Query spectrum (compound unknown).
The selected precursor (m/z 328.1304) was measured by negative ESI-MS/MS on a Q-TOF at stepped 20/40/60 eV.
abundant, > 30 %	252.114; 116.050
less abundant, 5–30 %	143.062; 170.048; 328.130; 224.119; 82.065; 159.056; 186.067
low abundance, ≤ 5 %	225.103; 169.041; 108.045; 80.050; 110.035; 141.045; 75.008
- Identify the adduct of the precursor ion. [M-H]-
- Which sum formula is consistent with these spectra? C17H19N3O4
- Write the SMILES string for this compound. n1ccc(C(=O)N2CCCC2(COC)C(=O)O)n1-c1ccccc1
